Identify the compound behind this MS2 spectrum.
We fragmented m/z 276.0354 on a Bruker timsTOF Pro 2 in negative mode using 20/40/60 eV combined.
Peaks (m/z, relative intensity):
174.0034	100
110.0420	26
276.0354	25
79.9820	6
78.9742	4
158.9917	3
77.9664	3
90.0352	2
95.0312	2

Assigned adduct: [M-H]-. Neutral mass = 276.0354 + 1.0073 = 277.0427 Da.
Elemental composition C10H12FNO5S (+2.4 ppm, RDBE 5), picked from 39 formulas within 10 ppm.
Observed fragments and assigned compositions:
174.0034 C6H5FNO2S-, loss of C4H6O3
79.9820 H2NO2S-, loss of C10H9FO3
78.9742 HNO2S-, loss of C10H10FO3
Solution: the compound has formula C10H12FNO5S and SMILES CC(O)(CNS(=O)(=O)c1ccc(F)cc1)C(=O)O.
